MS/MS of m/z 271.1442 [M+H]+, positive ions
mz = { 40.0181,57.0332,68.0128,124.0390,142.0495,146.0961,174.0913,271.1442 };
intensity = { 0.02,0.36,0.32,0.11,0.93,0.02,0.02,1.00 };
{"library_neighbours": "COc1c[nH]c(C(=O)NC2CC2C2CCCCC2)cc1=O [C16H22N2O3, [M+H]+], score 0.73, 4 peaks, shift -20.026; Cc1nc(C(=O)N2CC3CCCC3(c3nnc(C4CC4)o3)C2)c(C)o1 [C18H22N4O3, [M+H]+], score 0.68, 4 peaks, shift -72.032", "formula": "C16H18N2O2", "instrument": "Orbitrap ID-X", "collision_energy": "merged NCE 15/20/30/60"}
